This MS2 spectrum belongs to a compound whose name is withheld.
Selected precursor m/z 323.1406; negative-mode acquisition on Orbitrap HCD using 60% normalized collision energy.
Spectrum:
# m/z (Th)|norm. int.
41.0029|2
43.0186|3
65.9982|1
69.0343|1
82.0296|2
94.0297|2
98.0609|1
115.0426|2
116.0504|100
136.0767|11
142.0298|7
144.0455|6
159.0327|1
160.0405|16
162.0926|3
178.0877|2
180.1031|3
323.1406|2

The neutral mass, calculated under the [M-H]- assumption, is 323.1406 + 1.0073 = 324.1479 Da.
Accurate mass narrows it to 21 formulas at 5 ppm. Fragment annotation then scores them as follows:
C19H20N2O3 +1.5 ppm, 100%
C16H21FN2O4 -2.0 ppm, 100%
C14H21ClN6O +4.1 ppm, 100%
Rather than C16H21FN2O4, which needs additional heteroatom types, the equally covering C19H20N2O3 is selected (+1.5 ppm, RDBE 11).
Interpreting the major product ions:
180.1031 C10H14NO2-, loss of C9H5NO
160.0405 C9H6NO2-, loss of C10H13NO
144.0455 C9H6NO-, loss of C10H13NO2
142.0298 C9H4NO-, loss of C10H15NO2
136.0767 C8H10NO-, loss of C11H9NO2
116.0504 C8H6N-, loss of C11H13NO3
Which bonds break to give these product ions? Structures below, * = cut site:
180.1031 *OC1CC2CC3CC(C1)N2CC3=O
160.0405 *OC(=O)c1c[nH]c2ccccc12
144.0455 *C(=O)c1c[nH]c2ccccc12
142.0298 *C(=O)c1c[nH]c2ccccc12
Class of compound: Organoheterocyclic compounds > Indoles and derivatives > Indolecarboxylic acids and derivatives
This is dolasetron (C19H20N2O3): O=C(OC1CC2CC3CC(C1)N2CC3=O)c1c[nH]c2ccccc12
The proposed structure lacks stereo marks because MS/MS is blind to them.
